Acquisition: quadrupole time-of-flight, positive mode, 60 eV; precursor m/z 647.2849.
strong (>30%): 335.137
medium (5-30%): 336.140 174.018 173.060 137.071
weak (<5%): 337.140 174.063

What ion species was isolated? [2M+Na]+
Deduce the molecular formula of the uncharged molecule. C18H20N2O3
Resolved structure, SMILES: O=C1NC(=O)c2c1cccc2C(=O)N(C1CCCCC1)C1CC1
What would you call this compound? N-cyclohexyl-N-cyclopropyl-1,3-dioxo-2,3-dihydro-1H-isoindole-4-carboxamide
